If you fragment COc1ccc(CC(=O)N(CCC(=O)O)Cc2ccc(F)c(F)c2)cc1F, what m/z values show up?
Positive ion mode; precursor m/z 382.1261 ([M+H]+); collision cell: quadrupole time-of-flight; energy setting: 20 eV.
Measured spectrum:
72.0447  0.05 <C3H6NO+>
90.0550  0.19 <C3H8NO2+>
127.0357  1.00 <C7H5F2+>
139.0556  0.42 <C8H8FO+>
156.0623  0.42 <C8H8F2N+>
198.0734  0.12
216.0836  0.95 <C10H12F2NO2+>
238.0877  0.08 <C12H13FNO3+>
265.0842  0.25
294.1104  0.03 <C16H15F3NO+>
322.1052  0.16 <C17H15F3NO2+>
364.1155  0.66 <C19H17F3NO3+>
382.1269  0.38 <C19H19F3NO4+>
CCS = 185.1
